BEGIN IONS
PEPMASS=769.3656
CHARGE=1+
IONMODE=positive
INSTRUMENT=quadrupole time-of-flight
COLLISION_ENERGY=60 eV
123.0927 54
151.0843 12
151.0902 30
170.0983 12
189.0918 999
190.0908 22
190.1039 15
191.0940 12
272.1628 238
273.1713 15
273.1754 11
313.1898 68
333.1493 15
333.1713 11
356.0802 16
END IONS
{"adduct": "[2M+H]+", "formula": "C20H24N4O4", "precursor_ion": "C40H49N8O8+", "groups": "carboxylic acid; amide; benzene ring; piperidine", "smiles": "O=C(O)c1cn(C2CCCN(C(=O)c3ccc(C4CCOCC4)cc3)C2)nn1"}
